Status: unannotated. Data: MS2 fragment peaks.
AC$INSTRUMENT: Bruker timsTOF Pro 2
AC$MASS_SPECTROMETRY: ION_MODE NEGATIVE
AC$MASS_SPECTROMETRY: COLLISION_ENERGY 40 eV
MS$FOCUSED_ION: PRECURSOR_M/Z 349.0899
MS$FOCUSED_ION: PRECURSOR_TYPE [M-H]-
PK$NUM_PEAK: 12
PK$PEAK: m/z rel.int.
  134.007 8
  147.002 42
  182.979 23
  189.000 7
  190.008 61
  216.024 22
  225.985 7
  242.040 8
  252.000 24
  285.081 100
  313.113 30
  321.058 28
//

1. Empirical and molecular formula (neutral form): C16H19ClN4OS
2. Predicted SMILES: CC1CC(NC(=O)c2c[nH]nc2-c2ccc(Cl)s2)CN1C1CC1
